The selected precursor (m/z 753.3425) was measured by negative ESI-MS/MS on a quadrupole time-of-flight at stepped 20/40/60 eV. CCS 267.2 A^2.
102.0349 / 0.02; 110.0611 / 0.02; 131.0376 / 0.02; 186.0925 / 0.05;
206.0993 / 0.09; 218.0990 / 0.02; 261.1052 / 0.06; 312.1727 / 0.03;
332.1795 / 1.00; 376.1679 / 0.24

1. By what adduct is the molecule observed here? [2M-H]-
2. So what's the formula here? C19H24FN3O4
3. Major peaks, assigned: 376.1679 C19H23FN3O4-, 186.0925 C12H12NO-
4. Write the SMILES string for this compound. O=C(NC(C(=O)O)c1ccccc1F)C1CCCN(C(=O)N2CCCC2)C1
